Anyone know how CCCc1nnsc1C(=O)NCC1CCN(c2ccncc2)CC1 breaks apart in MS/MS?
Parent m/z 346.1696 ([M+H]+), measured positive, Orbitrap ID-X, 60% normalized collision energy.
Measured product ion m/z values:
mass/charge I(rel)      Annotation
79.0415     0.219       C5H5N+
107.0603    0.540       C6H7N2+
121.0759    0.653       C7H9N2+
147.0916    0.506       C9H11N2+
175.1230    0.667       C11H15N2+
190.1339    0.677       C11H16N3+
192.1496    1.000       C11H18N3+
218.1290    0.291       C12H16N3O+
